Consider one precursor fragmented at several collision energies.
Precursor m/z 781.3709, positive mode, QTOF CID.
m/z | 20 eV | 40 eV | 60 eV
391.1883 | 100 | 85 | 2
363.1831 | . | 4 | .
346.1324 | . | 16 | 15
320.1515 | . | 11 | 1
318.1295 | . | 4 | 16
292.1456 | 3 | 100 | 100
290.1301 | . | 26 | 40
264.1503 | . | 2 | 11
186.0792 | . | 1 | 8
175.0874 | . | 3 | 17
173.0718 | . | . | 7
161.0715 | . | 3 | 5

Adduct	[2M+H]+
Fragments	391.1883 C21H23N6O2+, 320.1515 C18H18N5O+, 290.1301 C18H16N3O+, 175.0874 C10H11N2O+
Formula	C21H22N6O2
Smiles	CCNC(=O)N1CCc2ccc(NC(=O)c3cn(-c4cccc(C)c4)nn3)cc21
